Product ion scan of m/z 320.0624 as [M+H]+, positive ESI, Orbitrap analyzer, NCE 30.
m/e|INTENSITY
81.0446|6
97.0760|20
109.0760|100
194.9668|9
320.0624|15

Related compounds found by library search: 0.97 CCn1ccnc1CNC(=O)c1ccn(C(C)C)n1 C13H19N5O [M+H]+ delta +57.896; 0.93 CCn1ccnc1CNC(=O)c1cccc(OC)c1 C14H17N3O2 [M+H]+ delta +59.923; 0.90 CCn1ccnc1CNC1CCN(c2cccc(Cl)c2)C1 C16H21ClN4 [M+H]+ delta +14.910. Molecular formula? C15H14ClN3OS. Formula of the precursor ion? C15H15ClN3OS+. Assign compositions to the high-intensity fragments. 194.9668 C9H4ClOS+; 109.0760 C6H9N2+; 97.0760 C5H9N2+. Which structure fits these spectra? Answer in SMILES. CCn1cc(CNC(=O)c2sc3ccccc3c2Cl)cn1. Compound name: 3-chloro-N-[(1-ethyl-1H-pyrazol-4-yl)methyl]-1-benzothiophene-2-carboxamide.
